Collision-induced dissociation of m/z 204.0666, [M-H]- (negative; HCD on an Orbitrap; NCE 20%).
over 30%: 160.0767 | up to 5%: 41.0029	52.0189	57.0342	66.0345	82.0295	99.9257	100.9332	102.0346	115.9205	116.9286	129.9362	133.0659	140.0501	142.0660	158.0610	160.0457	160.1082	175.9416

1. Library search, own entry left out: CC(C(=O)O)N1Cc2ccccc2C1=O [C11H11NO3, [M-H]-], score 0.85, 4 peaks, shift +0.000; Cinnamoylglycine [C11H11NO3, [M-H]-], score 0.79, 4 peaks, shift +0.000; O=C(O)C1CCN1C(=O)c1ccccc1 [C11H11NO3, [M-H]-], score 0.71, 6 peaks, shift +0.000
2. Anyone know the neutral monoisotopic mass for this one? 205.0739
3. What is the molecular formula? C11H11NO3
4. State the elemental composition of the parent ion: C11H10NO3-
5. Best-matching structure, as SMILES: O=C(O)CC1CC(c2ccccc2)=NO1
6. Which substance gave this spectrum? Zenuzolac
